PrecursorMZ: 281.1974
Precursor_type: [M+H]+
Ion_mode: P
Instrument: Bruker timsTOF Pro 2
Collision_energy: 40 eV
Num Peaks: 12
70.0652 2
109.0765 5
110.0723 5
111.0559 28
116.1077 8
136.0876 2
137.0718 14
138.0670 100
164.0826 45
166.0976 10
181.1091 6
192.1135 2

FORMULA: C14H24N4O2
GROUPS: alcohol; tertiary amine; aniline nitrogen; piperazine; pyrimidine
SMILES: CCOc1cc(N2CCN(C(CC)CO)CC2)ncn1
